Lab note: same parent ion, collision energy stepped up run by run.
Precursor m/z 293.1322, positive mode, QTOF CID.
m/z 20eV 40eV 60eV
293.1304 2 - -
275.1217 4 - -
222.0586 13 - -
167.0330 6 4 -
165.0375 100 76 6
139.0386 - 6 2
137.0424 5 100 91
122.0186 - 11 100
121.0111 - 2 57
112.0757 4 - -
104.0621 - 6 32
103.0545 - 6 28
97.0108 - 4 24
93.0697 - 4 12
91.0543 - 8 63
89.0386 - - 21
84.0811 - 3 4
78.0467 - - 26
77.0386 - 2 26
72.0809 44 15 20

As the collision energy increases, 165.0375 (C9H9OS+) gives way to 122.0186 (C7H6S+) as the dominant ion.
Question: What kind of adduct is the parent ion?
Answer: [M+H]+
Question: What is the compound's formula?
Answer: C15H20N2O2S
Question: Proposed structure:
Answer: CSc1ccc(C)c(C(=O)NCC(=O)N2CCCC2)c1
